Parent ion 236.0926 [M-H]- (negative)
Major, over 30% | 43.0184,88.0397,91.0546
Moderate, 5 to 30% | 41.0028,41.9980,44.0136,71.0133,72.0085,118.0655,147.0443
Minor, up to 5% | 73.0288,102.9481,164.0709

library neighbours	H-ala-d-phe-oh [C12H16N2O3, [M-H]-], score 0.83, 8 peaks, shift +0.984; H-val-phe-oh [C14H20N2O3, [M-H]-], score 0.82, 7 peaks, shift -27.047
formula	C12H15NO4
rdbe	6
np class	Amino acids and Peptides / Small peptides
smiles	CC(O)C(=O)NC(Cc1ccccc1)C(=O)O
name	N-lactoyl-phenylalanine
instrument	Orbitrap ID-X
collision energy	60% (normalized)
